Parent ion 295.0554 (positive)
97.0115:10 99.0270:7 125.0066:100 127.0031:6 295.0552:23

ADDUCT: [M+H]+
CANDIDATE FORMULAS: C6H17ClFN4O2PS (-0.4 ppm), C13H11FN2O3S (+2.3 ppm), C8H18Cl2FN2O2P (+4.8 ppm), C13H14ClF3S (+8.3 ppm); 65 CHNOPSFCl formulas within 10 ppm
FORMULA: C13H11FN2O3S
PRECURSOR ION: C13H12FN2O3S+
RDBE: 9
SMILES: Cc1cc(F)c(NC(=O)c2sccc2C)cc1[N+](=O)[O-]
INSTRUMENT: Bruker timsTOF Pro 2
COLLISION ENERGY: stepped 20/40/60 eV
CCS: 165.5
